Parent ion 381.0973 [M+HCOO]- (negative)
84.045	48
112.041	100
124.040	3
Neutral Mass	336.0989
Candidate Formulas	C15H17ClN4O3 (+0.5 ppm), C14H9FN10 (-1.4 ppm), C21H12N4O (-6.0 ppm), C21H14F2O2 (+8.7 ppm); 94 CHNOPSFCl formulas within 10 ppm
Formula	C15H17ClN4O3
Precursor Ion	C16H18ClN4O5-
Smiles	CNC(=O)C1CC(=O)N(C2CN(C(=O)c3cncc(Cl)c3)C2)C1
Instrument	Bruker timsTOF Pro 2
Collision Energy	60 eV
Ccs	186.9
